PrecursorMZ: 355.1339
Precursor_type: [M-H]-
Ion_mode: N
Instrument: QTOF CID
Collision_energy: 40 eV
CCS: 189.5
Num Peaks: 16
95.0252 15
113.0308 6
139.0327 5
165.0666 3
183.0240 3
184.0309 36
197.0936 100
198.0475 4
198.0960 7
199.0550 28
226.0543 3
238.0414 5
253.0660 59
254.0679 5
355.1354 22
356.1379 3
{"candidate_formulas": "C16H24N2O5S (+1.6 ppm), C18H25ClO5 (+6.0 ppm), C22H17FN4 (-7.2 ppm), C13H28N2O5S2 (-7.8 ppm); 80 CHNOPSFCl formulas within 10 ppm", "formula": "C16H24N2O5S", "fragments": "253.0660 C11H13N2O3S-, 238.0414 C10H10N2O3S-, 139.0327 C6H7N2S-", "smiles": "COC(=O)c1nc(NC(=O)CCOC2CCOCC2)sc1C(C)C"}
